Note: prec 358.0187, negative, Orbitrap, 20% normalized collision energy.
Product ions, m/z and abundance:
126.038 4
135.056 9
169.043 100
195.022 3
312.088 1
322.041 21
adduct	[M+Cl]-
neutral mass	323.0495
formula	C14H14ClN3O2S
smiles	c1(NC(=O)Nc2ccc(Cl)cc2)sc(C)c(C)c1C(N)=O
